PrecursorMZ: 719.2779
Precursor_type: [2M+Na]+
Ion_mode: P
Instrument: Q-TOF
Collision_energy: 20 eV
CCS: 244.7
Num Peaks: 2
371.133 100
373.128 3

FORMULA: C14H22F2N4O2S
